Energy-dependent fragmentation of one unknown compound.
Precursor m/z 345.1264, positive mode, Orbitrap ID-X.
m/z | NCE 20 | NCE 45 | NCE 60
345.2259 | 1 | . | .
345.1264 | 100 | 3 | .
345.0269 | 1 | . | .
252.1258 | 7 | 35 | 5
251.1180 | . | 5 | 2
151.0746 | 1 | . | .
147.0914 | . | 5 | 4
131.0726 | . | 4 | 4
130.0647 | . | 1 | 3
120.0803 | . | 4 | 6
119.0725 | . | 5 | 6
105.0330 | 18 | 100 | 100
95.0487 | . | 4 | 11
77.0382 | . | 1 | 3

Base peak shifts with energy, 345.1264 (C18H21N2O3S+) first, then 105.0330 (C7H5O+) at the top of the ramp.
adduct	[M+H]+
fragments	252.1258 C16H16N2O+; 105.0330 C7H5O+
formula	C18H20N2O3S
smiles	CCS(=O)(=O)Nc1ccc2c(c1)CN(C(=O)c1ccccc1)CC2
